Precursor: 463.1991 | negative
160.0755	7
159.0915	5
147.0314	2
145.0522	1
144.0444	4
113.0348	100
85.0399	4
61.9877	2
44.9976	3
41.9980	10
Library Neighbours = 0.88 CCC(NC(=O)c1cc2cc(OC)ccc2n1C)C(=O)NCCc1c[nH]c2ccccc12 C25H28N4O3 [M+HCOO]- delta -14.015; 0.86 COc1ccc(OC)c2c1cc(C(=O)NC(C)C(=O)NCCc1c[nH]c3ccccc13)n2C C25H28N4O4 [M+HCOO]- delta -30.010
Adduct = [M+HCOO]-
Neutral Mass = 418.2005
Formula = C24H26N4O3
Class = Organic acids and derivatives > Carboxylic acids and derivatives
Smiles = [nH]1cc(CCNC(=O)C(C)NC(=O)c2cc3cc(OC)ccc3n2C)c2ccccc12
Instrument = Orbitrap ID-X
Collision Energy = NCE 60%
